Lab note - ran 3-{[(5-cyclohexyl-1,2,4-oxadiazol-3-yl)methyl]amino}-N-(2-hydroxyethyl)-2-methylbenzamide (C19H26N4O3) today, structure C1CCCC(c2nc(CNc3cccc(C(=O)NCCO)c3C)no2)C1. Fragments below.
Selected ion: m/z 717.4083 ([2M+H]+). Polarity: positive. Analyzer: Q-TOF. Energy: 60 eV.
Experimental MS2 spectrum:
MAJOR, >30%: [162.103 [C9H12N3+] 189.103 [C11H13N2O+] 207.113 [C11H15N2O2+] 298.156 [C17H20N3O2+]]
MODERATE, 5-30%: [146.061 [C9H8NO+] 188.082 [C10H10N3O+] 270.161 [C16H20N3O+]]
MINOR, <5%: [83.086 [C6H11+] 118.066 [C8H8N+] 120.082 [C8H10N+] 133.077 [C8H9N2+] 145.077 [C9H9N2+] 172.076 [C11H10NO+]]
